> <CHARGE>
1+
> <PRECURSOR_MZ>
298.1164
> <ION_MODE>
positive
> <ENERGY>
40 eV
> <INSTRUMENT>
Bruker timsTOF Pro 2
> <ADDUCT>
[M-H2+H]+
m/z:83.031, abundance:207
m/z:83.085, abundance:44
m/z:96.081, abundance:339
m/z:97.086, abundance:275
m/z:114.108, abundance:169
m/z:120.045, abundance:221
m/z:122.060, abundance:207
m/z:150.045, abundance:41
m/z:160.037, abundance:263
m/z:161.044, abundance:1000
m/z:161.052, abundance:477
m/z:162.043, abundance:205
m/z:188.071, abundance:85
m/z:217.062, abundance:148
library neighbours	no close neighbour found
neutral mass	299.1245
formula	C14H16F3N3O
fragments	161.044 C7H6F3N+, 160.037 C7H5F3N+, 122.060 C7H8NO+, 120.045 C7H6NO+, 96.081 C6H10N+
groups	amide; primary amine; pyridine; pyrrolidine; trifluoromethyl
smiles	NC12CCC1CN(C(=O)Cc1cnccc1C(F)(F)F)C2
name	rac-1-[(1R,5S)-1-amino-3-azabicyclo[3.2.0]heptan-3-yl]-2-[4-(trifluoromethyl)pyridin-3-yl]ethan-1-one
